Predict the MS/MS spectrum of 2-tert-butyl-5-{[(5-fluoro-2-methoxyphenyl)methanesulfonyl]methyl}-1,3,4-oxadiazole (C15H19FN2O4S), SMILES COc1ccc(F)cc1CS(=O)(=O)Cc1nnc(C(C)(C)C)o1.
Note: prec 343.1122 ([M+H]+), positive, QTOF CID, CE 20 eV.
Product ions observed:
139.056 [100] [C8H8FO+] | 279.151 [56] | 247.125 [36] | 343.114 [8] [C15H20FN2O4S+] | 109.046 [6] [C7H6F+] | 140.096 [3] [C7H12N2O+] | 111.061 [2] [C7H8F+]
